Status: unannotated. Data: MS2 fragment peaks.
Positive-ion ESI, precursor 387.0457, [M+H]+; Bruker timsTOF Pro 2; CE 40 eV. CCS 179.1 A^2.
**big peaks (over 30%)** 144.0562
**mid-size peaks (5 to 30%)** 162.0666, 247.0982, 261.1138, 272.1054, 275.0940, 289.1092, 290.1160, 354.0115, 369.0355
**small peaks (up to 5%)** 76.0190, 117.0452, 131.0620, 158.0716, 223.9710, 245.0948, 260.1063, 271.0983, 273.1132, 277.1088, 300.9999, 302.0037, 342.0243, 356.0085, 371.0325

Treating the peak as [M+H]+ leaves a neutral of 387.0457 - 1.0073 = 386.0384 Da.
The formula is C17H15BrN4O2 (+1.5 ppm, RDBE 12).
Candidate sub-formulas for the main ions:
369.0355 C17H14BrN4O+, loss of water (H2O)
290.1160 C17H14N4O+, loss of BrH2O
289.1092 C17H13N4O+, loss of BrH3O
275.0940 C16H11N4O+, loss of CH5BrO
144.0562 C8H6N3+, loss of C9H10BrNO2
The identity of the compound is COc1cc(Br)cc(C)c1NC(=O)c1cc(-n2cccn2)ccn1, formula C17H15BrN4O2.
